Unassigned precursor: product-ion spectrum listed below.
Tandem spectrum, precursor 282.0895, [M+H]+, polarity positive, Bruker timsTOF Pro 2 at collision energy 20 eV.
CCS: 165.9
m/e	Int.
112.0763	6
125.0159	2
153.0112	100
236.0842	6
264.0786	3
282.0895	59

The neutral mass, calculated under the [M+H]+ assumption, is 282.0895 - 1.0073 = 281.0822 Da.
31 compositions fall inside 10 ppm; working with C14H16ClNO3 (+1.3 ppm; RDBE 7).
With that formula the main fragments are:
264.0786 C14H15ClNO2+, loss of water (H2O)
236.0842 C13H15ClNO+, loss of formic acid (or H2O + CO) (CH2O2)
153.0112 C8H6ClO+, loss of C6H11NO2
112.0763 C6H10NO+, loss of C8H7ClO2
Each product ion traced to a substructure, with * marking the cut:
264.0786 *C(=O)C1CCN(C(=O)c2cc(C)cc(Cl)c2)CC1
236.0842 *C1CCN(C(=O)c2cc(C)cc(Cl)c2)CC1
153.0112 *C(=O)c1cc(C)cc(Cl)c1
All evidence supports C14H16ClNO3 with the connectivity c1c(C)cc(C(=O)N2CCC(C(=O)O)CC2)cc1Cl.
